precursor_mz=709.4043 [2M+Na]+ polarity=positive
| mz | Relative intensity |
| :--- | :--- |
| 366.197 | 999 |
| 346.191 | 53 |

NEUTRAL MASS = 343.2071
FORMULA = C17H27F2N3O2
INSTRUMENT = Bruker timsTOF Pro 2
COLLISION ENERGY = stepped 20/40/60 eV
CCS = 254.9
